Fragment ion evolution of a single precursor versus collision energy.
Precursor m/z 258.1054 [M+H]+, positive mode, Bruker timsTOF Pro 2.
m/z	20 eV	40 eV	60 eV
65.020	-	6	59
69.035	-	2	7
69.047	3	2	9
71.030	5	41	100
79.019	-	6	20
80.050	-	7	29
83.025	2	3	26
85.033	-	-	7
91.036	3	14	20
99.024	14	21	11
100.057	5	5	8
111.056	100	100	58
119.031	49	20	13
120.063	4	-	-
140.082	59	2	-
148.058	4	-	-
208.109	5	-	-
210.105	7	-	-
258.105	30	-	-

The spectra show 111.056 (C5H7N2O+) as the strongest signal at low energy, with 71.030 (C4H4F+) taking its place at high energy.
Main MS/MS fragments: 140.082 C6H10N3O+; 119.031 C5H5F2O+; 111.056 C5H7N2O+; 99.024 C5H4FO+; 91.036 C4H5F2+; 71.030 C4H4F+; 65.020 C2H3F2+. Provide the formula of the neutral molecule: C11H13F2N3O2. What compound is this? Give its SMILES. Cc1noc(C2CN(C(=O)C3C(C)C3(F)F)C2)n1.
